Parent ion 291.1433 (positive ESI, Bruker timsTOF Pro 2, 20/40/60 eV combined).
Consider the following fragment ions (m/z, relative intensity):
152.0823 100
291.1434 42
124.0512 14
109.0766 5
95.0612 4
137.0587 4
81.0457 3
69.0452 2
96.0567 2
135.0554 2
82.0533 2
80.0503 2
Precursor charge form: [M+H]+. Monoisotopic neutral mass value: 290.1354. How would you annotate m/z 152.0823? C7H10N3O+. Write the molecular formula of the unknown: C12H17F3N4O. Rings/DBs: 5. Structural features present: urea; pyrazole; trifluoromethyl. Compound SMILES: CCc1nn(C)cc1NC(=O)NCC1CC1C(F)(F)F. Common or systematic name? rac-1-(3-ethyl-1-methyl-1H-pyrazol-4-yl)-3-{[(1R,2R)-2-(trifluoromethyl)cyclopropyl]methyl}urea.
